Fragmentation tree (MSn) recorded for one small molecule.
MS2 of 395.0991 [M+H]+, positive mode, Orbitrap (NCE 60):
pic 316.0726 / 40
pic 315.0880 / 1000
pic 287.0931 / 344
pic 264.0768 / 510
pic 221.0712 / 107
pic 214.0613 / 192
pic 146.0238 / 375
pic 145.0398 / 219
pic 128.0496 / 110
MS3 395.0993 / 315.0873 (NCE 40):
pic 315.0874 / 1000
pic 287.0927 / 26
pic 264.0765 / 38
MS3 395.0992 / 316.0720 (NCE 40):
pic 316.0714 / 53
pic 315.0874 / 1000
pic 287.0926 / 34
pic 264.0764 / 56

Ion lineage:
C19H15N4O6+, minus CH4O4 gives C18H11N4O2+
C19H15N4O6+, minus CH5NO3 gives C18H10N3O3+
Question: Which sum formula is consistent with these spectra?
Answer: C19H14N4O6
Question: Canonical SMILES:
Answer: n1c(Nc2ccccc2C(=O)O)cc(C(=O)O)nc1Nc1ccccc1C(=O)O
